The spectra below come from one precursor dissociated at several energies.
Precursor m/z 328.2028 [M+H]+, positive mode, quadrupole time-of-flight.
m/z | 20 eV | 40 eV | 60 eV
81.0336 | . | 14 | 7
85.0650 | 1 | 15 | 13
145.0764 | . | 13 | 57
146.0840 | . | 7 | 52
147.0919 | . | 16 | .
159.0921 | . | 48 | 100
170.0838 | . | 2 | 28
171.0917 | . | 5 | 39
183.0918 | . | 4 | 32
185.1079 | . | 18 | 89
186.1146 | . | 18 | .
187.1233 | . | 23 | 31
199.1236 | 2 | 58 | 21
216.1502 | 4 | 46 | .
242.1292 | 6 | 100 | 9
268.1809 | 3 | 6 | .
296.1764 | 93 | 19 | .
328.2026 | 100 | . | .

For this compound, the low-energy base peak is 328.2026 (C19H26N3O2+) and the high-energy base peak is 159.0921 (C10H11N2+).
Question: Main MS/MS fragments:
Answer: 296.1764 C18H22N3O+, 242.1292 C14H16N3O+, 216.1502 C13H18N3+, 199.1236 C13H15N2+, 187.1233 C12H15N2+, 186.1146 C12H14N2+, 185.1079 C12H13N2+, 183.0918 C12H11N2+
Question: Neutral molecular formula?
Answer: C19H25N3O2
Question: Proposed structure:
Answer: COC(C(=O)N1CCCC(c2nc3cc(C)ccc3[nH]2)C1)C1CC1
